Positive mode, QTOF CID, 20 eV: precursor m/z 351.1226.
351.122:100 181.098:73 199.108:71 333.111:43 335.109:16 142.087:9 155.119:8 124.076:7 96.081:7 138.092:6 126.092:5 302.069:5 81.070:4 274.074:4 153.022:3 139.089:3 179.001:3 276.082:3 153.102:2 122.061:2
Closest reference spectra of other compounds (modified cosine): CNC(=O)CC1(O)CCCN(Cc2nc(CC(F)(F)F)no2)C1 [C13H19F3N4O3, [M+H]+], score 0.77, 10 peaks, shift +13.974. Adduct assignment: [M+H]+. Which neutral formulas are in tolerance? C15H11FN10 (+0.3 ppm), C16H19ClN4O3 (+2.2 ppm), C14H18N6O3S (-2.2 ppm), C17H22N2O2S2 (+8.7 ppm), C18H22O5S (-9.9 ppm); 101 CHNOPSFCl formulas within 10 ppm. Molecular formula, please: C16H19ClN4O3. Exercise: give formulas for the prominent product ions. 333.111 C16H18ClN4O2+, 155.119 C8H15N2O+, 142.087 C7H12NO2+. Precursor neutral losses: H2O (water) to 333.111. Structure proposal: CNC(=O)CC1(O)CCCN(c2nc(-c3cccc(Cl)c3)no2)C1.
